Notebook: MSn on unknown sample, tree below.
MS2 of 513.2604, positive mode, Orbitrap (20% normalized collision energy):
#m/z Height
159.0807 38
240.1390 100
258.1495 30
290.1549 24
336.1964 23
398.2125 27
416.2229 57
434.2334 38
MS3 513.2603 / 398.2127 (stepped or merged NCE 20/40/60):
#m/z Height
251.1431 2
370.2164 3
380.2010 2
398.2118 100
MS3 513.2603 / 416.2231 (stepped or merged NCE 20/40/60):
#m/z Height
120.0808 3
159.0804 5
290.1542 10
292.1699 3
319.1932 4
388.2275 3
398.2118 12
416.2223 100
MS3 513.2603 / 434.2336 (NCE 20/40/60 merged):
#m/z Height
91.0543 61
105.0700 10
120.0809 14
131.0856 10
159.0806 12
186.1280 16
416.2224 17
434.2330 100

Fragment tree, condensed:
C28H37N2O7+, minus CH7NO4 gives C27H30NO3+
C28H37N2O7+, minus CH5NO3 gives C27H32NO4+
Selected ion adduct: [M+NH4]+. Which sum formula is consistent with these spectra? C28H33NO7. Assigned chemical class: Alkaloids and derivatives > Cytochalasans. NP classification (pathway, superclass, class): Alkaloids > Pseudoalkaloids > Cytochalasan alkaloids. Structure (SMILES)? c1ccc(CC2NC(=O)C34OC(=O)OC=CC(C)(O)C(=O)C(C)CC=CC3C3OC3(C)C(C)C24)cc1. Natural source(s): Mariannaea elegans, Aspergillus flavipes, Aspergillus clavatus, Rosellinia necatrix and others.
